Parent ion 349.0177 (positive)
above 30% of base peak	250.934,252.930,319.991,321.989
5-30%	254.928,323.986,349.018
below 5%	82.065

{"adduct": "[M+H]+", "formula": "C13H14Cl2N2O3S", "smiles": "O=C(NC1C2CNCC21)c1cc(S(C)(=O)=O)c(Cl)cc1Cl", "name": "N-[(1R,5S,6R)-3-azabicyclo[3.1.0]hexan-6-yl]-2,4-dichloro-5-methanesulfonylbenzamide", "instrument": "Bruker timsTOF Pro 2", "collision_energy": "20 eV", "ccs": "172.1"}
